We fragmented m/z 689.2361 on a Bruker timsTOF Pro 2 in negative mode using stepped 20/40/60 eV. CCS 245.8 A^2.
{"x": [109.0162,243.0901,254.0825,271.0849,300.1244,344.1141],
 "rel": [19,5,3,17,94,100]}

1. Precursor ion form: [2M-H]-
2. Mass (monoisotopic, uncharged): 345.1212
3. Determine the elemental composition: C18H19NO6
4. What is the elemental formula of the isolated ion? C36H37N2O12-
5. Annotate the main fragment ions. 344.1141 C18H18NO6-, 300.1244 C17H18NO4-
6. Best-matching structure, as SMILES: CCOc1cc2c(cc1CNC(=O)c1ccc(C(=O)O)o1)OC(C)C2
